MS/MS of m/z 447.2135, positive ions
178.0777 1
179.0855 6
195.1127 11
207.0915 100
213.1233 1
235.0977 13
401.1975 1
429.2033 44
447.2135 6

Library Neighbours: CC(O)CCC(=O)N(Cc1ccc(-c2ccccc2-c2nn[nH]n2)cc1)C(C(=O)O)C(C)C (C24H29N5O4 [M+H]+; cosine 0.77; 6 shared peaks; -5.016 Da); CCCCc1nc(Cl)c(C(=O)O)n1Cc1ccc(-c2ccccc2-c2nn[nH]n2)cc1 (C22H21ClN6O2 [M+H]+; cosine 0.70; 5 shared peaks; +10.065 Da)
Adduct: [M+H]+
Candidate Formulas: C24H26N6O3 (-0.9 ppm), C11H28ClF5N10O (+1.3 ppm), C17H32F2N2O9 (-3.1 ppm); 84 CHNOPSFCl formulas within 5 ppm
Formula: C24H26N6O3
Fragments: 429.2033 C24H25N6O2+, 235.0977 C14H11N4+, 207.0915 C14H11N2+, 195.1127 C10H15N2O2+
Neutral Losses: H2O (water) to 429.2033
Name: Olmesartan
Smiles: OC(=O)c1c(C(C)(C)O)nc(CCC)n1Cc1ccc(-c2ccccc2-c2nn[nH]n2)cc1
Instrument: Orbitrap ID-X
Collision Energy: NCE 15
